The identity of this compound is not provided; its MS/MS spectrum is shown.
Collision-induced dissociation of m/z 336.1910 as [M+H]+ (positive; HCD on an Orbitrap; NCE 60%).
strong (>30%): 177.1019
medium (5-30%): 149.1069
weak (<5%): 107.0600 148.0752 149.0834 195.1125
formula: C17H25N3O4
smiles: C1CCCCc2cc(=O)n(CC(=O)NC(CC(C)C)C(=O)O)nc21
